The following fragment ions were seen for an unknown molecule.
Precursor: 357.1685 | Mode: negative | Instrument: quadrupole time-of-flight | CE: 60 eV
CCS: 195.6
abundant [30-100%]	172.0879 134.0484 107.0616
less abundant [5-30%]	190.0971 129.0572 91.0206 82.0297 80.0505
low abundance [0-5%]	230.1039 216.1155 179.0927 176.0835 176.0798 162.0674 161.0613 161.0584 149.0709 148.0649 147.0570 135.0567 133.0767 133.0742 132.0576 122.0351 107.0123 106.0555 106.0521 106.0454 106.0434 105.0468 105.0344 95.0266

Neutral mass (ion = [M-H]-): 357.1685 + 1.0073 = 358.1758 Da.
Candidates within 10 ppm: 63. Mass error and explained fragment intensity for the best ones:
C17H22N6O3 +1.2 ppm, 100%
C14H23FN6O4 -2.0 ppm, 99%
C15H27N4O4P -3.4 ppm, 100%
C11H23N10O2P +4.1 ppm, 100%
C16H26N2O7 +5.0 ppm, 100%
No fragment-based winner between C17H22N6O3 and C16H26N2O7; C17H22N6O3 is assigned (+1.2 ppm, RDBE 10).
Main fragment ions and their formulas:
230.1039 C11H12N5O-, loss of C6H9NO2
190.0971 C10H12N3O-, loss of C7H9N3O2
172.0879 C10H10N3-, loss of C7H11N3O3
107.0616 C6H7N2-, loss of C11H14N4O3
106.0555 C6H6N2-, loss of C11H15N4O3
105.0468 C6H5N2-, loss of C11H16N4O3
82.0297 C4H4NO-, loss of C13H17N5O2
So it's C1CN(c2cnn(C)c2)C(=O)CN1C(=O)c1n[nH]c2c1CC(C)OC2C, which fits C17H22N6O3.
